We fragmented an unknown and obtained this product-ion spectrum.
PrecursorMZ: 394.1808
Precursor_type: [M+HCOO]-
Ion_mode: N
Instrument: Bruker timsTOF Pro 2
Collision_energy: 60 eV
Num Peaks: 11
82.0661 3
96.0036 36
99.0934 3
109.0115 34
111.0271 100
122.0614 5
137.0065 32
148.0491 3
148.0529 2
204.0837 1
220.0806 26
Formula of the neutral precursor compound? C18H27N3O2S
Annotation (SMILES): CN1CCN(C(=O)C2(NC(=O)CCc3ccsc3)CCCC2)CC1
